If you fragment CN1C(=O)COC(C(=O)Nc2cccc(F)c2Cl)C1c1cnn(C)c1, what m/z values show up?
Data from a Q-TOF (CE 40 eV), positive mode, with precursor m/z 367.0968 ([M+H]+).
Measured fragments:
(95.0608,738) C5H7N2+
(109.0763,1000) C6H9N2+
(114.0552,286) C5H8NO2+
(123.0555,555) C6H7N2O+
(125.0715,697) C6H9N2O+
(135.0558,271) C7H7N2O+
(138.1030,329) C7H12N3+
(139.0505,332) C6H7N2O2+
